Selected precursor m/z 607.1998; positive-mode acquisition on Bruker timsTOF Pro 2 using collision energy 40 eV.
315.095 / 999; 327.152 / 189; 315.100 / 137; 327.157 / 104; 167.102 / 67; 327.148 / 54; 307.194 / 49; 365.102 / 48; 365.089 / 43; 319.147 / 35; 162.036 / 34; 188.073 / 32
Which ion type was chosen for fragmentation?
[2M+Na]+
Chemical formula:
C15H17FN2OS
Functional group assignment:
amide; benzene ring; thiazole; aryl fluoride
Give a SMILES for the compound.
C(C)(C)(NC(=O)Cc1ccc(F)cc1)c1ncc(C)s1
Compound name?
2-(4-fluorophenyl)-N-[2-(5-methyl-1,3-thiazol-2-yl)propan-2-yl]acetamide
